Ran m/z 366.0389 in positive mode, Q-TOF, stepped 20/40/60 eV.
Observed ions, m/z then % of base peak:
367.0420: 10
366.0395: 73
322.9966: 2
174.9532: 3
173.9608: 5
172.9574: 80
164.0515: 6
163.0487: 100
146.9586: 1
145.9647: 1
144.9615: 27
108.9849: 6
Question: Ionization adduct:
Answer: [M+H]+
Question: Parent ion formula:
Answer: C14H13Cl2F3N3O+
Question: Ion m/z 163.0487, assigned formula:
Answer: C6H6F3N2+
Question: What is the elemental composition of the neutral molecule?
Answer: C14H12Cl2F3N3O
Question: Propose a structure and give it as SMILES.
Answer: CN(Cc1nccn1CC(F)(F)F)C(=O)c1cccc(Cl)c1Cl
